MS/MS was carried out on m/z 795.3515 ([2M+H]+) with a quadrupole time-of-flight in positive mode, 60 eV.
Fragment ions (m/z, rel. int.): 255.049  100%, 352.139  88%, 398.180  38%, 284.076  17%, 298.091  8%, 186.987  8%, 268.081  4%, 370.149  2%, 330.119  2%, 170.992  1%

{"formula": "C20H28FNO4S", "groups": "amide, sulfone, benzene ring, piperidine, aryl fluoride", "smiles": "CCOCC1CCCN(C(=O)c2cc(S(=O)(=O)C3CCCC3)ccc2F)C1"}
